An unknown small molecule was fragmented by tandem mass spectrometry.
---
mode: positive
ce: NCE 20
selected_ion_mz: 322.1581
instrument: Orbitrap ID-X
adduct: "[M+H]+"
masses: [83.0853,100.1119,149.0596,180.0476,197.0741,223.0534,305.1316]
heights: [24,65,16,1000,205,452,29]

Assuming [M+H]+, subtracting the adduct gives 322.1581 - 1.0073 = 321.1508 Da for the neutral.
Of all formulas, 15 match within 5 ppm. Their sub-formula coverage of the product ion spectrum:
C15H25ClFNO3 +0.4 ppm, 43%
C16H23N3O2S -0.9 ppm, 100%
C9H20FN9OS +3.9 ppm, 72%
The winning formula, C16H23N3O2S, shows a -0.9 ppm deviation and RDBE 7.
Reading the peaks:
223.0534 C10H11N2O2S+, loss of C6H13N
197.0741 C9H13N2OS+, loss of C7H11NO
180.0476 C9H10NOS+, loss of C7H14N2O
100.1119 C6H14N+, loss of C10H10N2O2S
Our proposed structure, C1CCc2sc(NC(=O)NC3CCCCC3)c(C(N)=O)c2C1, matches the formula C16H23N3O2S.
